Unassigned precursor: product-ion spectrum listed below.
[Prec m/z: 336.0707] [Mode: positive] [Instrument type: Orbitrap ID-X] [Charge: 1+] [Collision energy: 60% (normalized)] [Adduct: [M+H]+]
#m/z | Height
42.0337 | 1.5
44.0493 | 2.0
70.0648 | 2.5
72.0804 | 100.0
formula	C15H18BrN3O
smiles	CN(C)C(C)c1nc(C2(c3ccccc3Br)CC2)no1
